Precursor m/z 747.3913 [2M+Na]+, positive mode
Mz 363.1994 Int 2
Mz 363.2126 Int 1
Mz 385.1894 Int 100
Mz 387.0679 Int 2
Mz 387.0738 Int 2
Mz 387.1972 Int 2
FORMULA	C23H26N2O2
INSTRUMENT	Bruker timsTOF Pro 2
COLLISION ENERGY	20 eV
CCS	269.7
